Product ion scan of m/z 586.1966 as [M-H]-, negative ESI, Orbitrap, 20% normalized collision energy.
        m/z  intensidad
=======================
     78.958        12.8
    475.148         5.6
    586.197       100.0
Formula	C26H31FN7O6P
Precursor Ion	C26H30FN7O6P-
Fragments	475.148 C20H24N6O6P-; 78.958 O3P-
Class	Diazanaphthalenes / Benzodiazines
Groups	amide; tertiary amine; phosphate; benzene ring; pyrazole; pyrimidine; aryl fluoride
Smiles	CCN(CCCOc1ccc2c(Nc3cc(CC(=O)Nc4cccc(F)c4)[nH]n3)ncnc2c1)CCOP(=O)(O)O
Name	Barasertib
